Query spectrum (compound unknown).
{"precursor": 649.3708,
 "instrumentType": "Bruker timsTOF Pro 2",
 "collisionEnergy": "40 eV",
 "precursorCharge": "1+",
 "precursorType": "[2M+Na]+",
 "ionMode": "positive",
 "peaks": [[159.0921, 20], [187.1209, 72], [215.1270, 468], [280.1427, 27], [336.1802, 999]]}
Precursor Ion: C34H46N10NaO2+
Fragments: 336.1802 C17H23N5NaO+; 215.1270 C10H16N4Na+; 187.1209 C10H16N2Na+
Formula: C17H23N5O
Groups: amide, pyrrolidine
Name: 4-cyclopropyl-1-{[(2S)-1-(3,5-dimethyl-1H-pyrrole-2-carbonyl)pyrrolidin-2-yl]methyl}-1H-1,2,3-triazole
Smiles: Cc1cc(C)c(C(=O)N2CCCC2Cn2cc(C3CC3)nn2)[nH]1
